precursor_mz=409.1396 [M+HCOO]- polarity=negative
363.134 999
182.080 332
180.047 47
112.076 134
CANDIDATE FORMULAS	C16H20F4N2O3 (+1.1 ppm), C16H23ClF6 (+5.9 ppm), C9H26ClN6O5P (+6.4 ppm), C11H18F6N6O (-8.9 ppm); 94 CHNOPSFCl formulas within 10 ppm
FORMULA	C16H20F4N2O3
FRAGMENTS	363.134 C16H19F4N2O3-, 182.080 C7H11F3NO-, 180.047 C9H7FNO2-, 112.076 C6H10NO-
RDBE	6
SMILES	CC1(C)CN(C(=O)NCc2ccc(CO)c(F)c2)CC(C(F)(F)F)O1
NAME	N-{[3-fluoro-4-(hydroxymethyl)phenyl]methyl}-2,2-dimethyl-6-(trifluoromethyl)morpholine-4-carboxamide
INSTRUMENT	Bruker timsTOF Pro 2
COLLISION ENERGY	20 eV
CCS	199.9
